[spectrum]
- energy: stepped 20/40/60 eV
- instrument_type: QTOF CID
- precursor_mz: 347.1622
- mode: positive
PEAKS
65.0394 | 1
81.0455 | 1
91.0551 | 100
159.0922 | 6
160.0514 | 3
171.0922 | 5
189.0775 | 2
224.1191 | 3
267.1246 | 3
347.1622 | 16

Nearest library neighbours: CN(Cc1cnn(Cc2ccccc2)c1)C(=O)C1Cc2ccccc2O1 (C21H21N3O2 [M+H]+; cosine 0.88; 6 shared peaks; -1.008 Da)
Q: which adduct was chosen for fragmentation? [M+H]+
Chemical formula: C19H18N6O
Precursor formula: C19H19N6O+
What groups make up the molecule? amide; benzene ring; pyridine; pyrazole
Title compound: N-[(1-benzyl-1H-pyrazol-4-yl)methyl]-1-methyl-1H-pyrazolo[3,4-b]pyridine-5-carboxamide
SMILES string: Cn1ncc2cc(C(=O)NCc3cnn(Cc4ccccc4)c3)cnc21
